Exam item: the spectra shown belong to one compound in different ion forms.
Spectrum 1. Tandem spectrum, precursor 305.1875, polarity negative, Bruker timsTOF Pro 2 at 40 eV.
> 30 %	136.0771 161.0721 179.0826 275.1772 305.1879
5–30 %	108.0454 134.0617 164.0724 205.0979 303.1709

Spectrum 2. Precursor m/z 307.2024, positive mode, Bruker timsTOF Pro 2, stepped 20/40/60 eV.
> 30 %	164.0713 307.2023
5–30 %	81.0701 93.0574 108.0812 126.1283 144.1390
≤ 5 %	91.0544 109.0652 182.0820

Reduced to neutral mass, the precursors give 306.1948 from 305.1875 as [M-H]-, 306.1951 from 307.2024 as [M+H]+.
FORMULA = C17H26N2O3
FRAGMENTS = from the [M+H]+ precursor, 164.0713 C9H10NO2+, 144.1390 C8H18NO+, 126.1283 C8H16N+, 108.0812 C7H10N+, 81.0701 C6H9+
SMILES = CCCC1(CO)CCN(C(=O)c2cc(C)c(CC)nc2O)C1
